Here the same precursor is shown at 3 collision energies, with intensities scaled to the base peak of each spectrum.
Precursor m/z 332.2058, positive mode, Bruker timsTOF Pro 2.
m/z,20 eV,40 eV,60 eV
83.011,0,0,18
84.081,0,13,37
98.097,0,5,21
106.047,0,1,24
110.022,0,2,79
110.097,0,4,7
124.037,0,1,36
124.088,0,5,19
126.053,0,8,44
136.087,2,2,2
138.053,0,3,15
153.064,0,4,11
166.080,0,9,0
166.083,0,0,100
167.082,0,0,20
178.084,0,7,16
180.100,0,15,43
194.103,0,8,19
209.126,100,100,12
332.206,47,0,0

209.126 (C9H16F3N2+) is most intense at low collision energy but is overtaken by 166.083 (C7H11F3N+) at high collision energy.
ADDUCT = [M+H]+
FORMULA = C15H24F3N5
SMILES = Cn1c(CN2CCN(CC(F)(F)F)CC2(C)C)nnc1C1CC1
